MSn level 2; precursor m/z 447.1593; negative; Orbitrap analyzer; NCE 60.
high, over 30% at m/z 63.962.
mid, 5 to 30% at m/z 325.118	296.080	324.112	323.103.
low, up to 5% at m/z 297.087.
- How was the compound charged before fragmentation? [M-H]-
- Molecular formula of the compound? C22H28N2O6S
- Putative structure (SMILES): c1(NC(=O)c2cc(OCC)c(OCC)c(OCC)c2)ccc(N2CCCS2(=O)=O)cc1
